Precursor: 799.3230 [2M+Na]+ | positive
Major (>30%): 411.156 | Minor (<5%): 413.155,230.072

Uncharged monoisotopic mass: 388.1666
Write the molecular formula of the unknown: C20H25ClN4O2
Structure, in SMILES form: CC1(Cc2ccccc2Cl)CCCN1C(=O)c1cn(C2CCOCC2)nn1
Instrument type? Bruker timsTOF Pro 2
Collision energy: 60 eV
Collision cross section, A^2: 286.6
